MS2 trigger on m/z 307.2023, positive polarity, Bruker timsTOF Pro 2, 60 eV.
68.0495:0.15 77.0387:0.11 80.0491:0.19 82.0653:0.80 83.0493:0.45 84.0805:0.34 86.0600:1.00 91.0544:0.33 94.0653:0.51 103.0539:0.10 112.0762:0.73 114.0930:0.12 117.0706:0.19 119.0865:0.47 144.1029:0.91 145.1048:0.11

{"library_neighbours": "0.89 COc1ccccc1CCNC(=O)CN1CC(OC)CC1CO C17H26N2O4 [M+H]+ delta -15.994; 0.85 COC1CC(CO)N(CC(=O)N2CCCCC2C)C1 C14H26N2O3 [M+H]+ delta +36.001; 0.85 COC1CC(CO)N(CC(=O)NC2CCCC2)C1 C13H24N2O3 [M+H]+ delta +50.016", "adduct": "[M+H]+", "neutral_mass": "306.1943", "candidate_formulas": "C10H26N8OS (0.0 ppm), C14H27FN2O4 (-1.5 ppm), C17H26N2O3 (+2.2 ppm); 14 CHNOPSFCl formulas within 10 ppm", "formula": "C17H26N2O3", "fragments": "144.1029 C7H14NO2+; 112.0762 C6H10NO+; 94.0653 C6H8N+; 86.0600 C4H8NO+; 82.0653 C5H8N+", "smiles": "COC1CC(CO)N(CC(=O)NCCc2ccccc2C)C1"}
